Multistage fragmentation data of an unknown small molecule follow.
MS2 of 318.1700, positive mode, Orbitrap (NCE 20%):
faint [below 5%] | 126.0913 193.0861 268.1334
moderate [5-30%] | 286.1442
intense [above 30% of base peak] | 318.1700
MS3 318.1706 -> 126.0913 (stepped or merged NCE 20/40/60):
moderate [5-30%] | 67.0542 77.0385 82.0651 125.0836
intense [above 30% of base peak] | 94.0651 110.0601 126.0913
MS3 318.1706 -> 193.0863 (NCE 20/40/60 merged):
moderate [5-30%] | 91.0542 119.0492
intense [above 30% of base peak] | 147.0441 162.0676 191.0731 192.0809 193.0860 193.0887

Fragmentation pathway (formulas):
C18H24NO4+ -(C11H12O3)-> C7H12NO+
C18H24NO4+ -(C7H11NO)-> C11H13O3+
- What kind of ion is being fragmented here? [M+H]+
- From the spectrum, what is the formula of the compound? C18H23NO4
- What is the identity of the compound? Galanthine
- Structure, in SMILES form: COc1cc2c(cc1OC)C1C(O)C(OC)C=C3CCN(C2)C31
- Family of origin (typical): Amaryllidaceae
